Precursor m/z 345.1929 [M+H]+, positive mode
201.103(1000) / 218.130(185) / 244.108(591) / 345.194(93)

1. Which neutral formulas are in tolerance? C18H24N4O3 (+2.3 ppm), C12H26F2N4O5 (-4.4 ppm), C16H23F3N4O (+9.4 ppm); 41 CHNOPSFCl formulas within 10 ppm
2. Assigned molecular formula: C18H24N4O3
3. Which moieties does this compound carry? methoxy; urea; benzene ring; imidazole
4. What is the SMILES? COc1cccc(C(NC(=O)NCC2CCCO2)c2nccn2C)c1
5. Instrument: Bruker timsTOF Pro 2
6. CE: 20 eV
7. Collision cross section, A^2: 182.0
